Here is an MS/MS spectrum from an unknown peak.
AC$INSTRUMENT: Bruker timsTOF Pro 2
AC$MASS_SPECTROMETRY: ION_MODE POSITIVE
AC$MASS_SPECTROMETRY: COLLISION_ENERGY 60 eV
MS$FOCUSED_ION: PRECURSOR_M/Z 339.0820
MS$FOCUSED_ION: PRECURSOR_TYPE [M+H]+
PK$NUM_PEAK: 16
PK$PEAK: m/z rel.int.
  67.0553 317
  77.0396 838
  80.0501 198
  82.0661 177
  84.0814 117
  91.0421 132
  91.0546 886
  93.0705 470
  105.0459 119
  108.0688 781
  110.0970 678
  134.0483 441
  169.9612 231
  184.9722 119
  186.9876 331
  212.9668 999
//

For [M+H]+ the neutral molecule weighs 339.0820 - 1.0073 = 338.0747.
Allowing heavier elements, C14H19BrN4O fits at +1.5 ppm (RDBE 7).
Explaining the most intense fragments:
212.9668 C7H6BrN2O+, loss of C7H14N2
134.0483 C7H6N2O+, loss of C7H14BrN2
110.0970 C7H12N+, loss of C7H8BrN3O
108.0688 C6H8N2+, loss of C8H12BrN2O
93.0705 C7H9+, loss of C7H11BrN4O
91.0546 C7H7+, loss of C7H13BrN4O
77.0396 C6H5+, loss of C8H15BrN4O
Best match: Cc1ncc(Br)cc1NC(=O)NC1CC2CCC(C1)N2 [C14H19BrN4O]
